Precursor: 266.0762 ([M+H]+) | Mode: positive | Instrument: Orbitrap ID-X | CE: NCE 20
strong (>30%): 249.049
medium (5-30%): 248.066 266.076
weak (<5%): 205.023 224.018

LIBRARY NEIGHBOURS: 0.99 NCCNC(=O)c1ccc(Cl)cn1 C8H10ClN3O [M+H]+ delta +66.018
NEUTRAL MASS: 265.0685
CANDIDATE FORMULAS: C6H11F4N3O4 (+1.3 ppm), C12H12FN3OS (+1.6 ppm), C9H13F2N3O2S (-2.8 ppm); 11 CHNOPSFCl formulas within 5 ppm
FORMULA: C12H12FN3OS
FRAGMENTS: 249.049 C12H10FN2OS+, 248.066 C12H11FN3S+, 205.023 C10H6FN2S+
NEUTRAL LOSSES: H3N (ammonia) to 249.049; H2O (water) to 248.066
SMILES: NCCNC(=O)c1ncsc1-c1cccc(F)c1
NAME: N-(2-Aminoethyl)-5-(3-fluorophenyl)-1,3-thiazole-4-carboxamide
